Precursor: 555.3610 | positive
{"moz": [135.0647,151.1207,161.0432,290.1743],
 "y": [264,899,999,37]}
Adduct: [2M+Na]+
Formula: C12H22N6O
Smiles: CCN1CCCC1CNC(=O)NCc1ncn(C)n1
Instrument: Bruker timsTOF Pro 2
Collision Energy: 60 eV
Ccs: 241.1
